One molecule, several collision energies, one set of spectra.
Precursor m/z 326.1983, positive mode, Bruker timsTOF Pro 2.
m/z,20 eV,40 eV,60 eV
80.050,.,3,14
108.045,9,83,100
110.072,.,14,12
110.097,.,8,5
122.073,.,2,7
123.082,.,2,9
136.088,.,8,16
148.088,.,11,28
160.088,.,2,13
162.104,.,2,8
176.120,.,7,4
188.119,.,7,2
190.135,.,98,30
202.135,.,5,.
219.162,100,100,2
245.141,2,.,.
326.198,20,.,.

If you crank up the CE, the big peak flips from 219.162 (C12H19N4+) to 108.045 (C6H6NO+).
How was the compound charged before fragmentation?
[M+H-H2O]+
Product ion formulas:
219.162 C12H19N4+; 190.135 C11H16N3+; 160.088 C9H10N3+; 148.088 C8H10N3+; 136.088 C7H10N3+; 108.045 C6H6NO+; 80.050 C5H6N+
Composition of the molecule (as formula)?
C18H25N5O2
Putative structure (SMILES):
Cc1cc(N2CC(N3CC(C(=O)N(C)C)CC3=O)C2)nc(C2CC2)n1
